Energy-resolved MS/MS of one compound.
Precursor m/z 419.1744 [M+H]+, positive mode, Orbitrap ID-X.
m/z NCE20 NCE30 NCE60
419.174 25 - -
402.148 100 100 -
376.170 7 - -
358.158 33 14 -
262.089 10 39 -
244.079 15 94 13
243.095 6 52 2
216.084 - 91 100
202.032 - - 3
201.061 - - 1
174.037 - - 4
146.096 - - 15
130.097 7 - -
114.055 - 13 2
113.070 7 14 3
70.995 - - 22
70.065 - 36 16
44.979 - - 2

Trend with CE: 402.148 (C20H24N3O4S+) dominant early, 216.084 (C13H14NS+) dominant late.
{"formula": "C20H26N4O4S", "class": "Carboxylic acids and derivatives / Amino acids, peptides, and analogues", "smiles": "CC(C)c1ccc(-c2nc(CC(=O)NC(CCCNC(N)=O)C(=O)O)cs2)cc1"}
